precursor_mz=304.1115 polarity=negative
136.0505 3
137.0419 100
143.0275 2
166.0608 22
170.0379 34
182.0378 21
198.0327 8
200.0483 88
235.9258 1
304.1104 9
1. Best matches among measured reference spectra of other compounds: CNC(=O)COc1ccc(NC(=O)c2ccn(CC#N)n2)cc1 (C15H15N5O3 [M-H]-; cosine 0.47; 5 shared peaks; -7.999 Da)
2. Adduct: [M-H]-
3. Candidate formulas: C12H17F2N3O4 (+0.2 ppm), C10H19F4N3OS (+0.9 ppm), C15H19N3O2S (-3.3 ppm), C12H21Cl2N5 (+4.5 ppm), C13H18F3N3S (+4.7 ppm); 20 CHNOPSFCl formulas within 5 ppm
4. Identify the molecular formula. C15H19N3O2S
5. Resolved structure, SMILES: CNC(=O)Cn1c(CO)cnc1SCc1ccccc1C
6. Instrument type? Orbitrap ID-X
7. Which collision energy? NCE 15%
